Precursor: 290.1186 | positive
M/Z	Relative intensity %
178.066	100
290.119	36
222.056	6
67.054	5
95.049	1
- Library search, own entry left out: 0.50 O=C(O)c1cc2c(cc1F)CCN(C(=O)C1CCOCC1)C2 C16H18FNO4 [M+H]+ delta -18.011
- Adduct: [M+H]+
- Neutral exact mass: 289.1114
- Possible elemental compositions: C16H16FNO3 (-0.3 ppm), C11H19F4NOS (-3.5 ppm), C19H15NO2 (+3.6 ppm), C10H22Cl2FN3O (-3.7 ppm), C9H13F2N7O2 (+5.0 ppm); 17 CHNOPSFCl formulas within 5 ppm
- Formula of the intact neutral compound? C16H16FNO3
- Groups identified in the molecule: carboxylic acid, amide, benzene ring, aryl fluoride
- Tentative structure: O=C(O)c1ccc(F)c2c1CN(C(=O)C1CC=CC1)CC2
- Instrument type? Orbitrap ID-X
- Which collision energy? NCE 20%
